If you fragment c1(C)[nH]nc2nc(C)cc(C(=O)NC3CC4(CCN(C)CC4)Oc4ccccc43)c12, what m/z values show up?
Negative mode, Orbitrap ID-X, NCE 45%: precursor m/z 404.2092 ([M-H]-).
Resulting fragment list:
strong (>30%): 118.0294 [C7H4NO-] 146.0719 [C8H8N3-] 293.1046 [C16H13N4O2-]
medium (5-30%): 41.9981 [CNO-] 93.0341 [C6H5O-] 232.0877 250.0984 [C15H12N3O-] 265.1091 [C15H13N4O-] 275.0936 [C16H11N4O-]
weak (<5%): 120.0452 [C7H6NO-] 187.0622 [C9H7N4O-] 189.0777 [C9H9N4O-] 199.0621 [C10H7N4O-] 404.2101 [C23H26N5O2-]
